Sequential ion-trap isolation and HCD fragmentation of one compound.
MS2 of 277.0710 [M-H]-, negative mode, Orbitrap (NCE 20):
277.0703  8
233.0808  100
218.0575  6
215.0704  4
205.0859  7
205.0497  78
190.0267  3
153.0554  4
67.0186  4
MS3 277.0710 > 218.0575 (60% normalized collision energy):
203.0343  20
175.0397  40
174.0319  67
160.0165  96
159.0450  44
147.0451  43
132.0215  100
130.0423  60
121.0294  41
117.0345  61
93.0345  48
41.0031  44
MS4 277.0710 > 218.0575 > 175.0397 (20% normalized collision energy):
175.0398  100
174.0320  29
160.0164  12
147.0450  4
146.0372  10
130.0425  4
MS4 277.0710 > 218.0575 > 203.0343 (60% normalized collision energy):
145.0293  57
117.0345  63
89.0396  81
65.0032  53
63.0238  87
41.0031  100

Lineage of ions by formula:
C14H13O6- -(C2H3O2)-> C12H10O4- -(C2H3O)-> C10H7O3-
C14H13O6- -(C2H3O2)-> C12H10O4- -(CH3)-> C11H7O4-
Q: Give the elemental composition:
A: C14H14O6
Q: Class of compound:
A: Benzopyrans / 1-benzopyrans
Q: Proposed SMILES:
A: COc1cc(OC)c2c(=O)cc(CCC(=O)O)oc2c1
